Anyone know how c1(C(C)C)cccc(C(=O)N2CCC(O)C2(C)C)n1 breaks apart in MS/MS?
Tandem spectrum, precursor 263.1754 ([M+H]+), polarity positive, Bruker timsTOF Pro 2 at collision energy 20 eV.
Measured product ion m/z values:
mz=79.0550 int=2 | mz=81.0709 int=16 | mz=98.0971 int=2 | mz=99.0809 int=5 | mz=120.0813 int=22 | mz=148.0763 int=26 | mz=165.1031 int=94 | mz=166.0864 int=2 | mz=177.1032 int=87 | mz=245.1658 int=57 | mz=263.1763 int=100
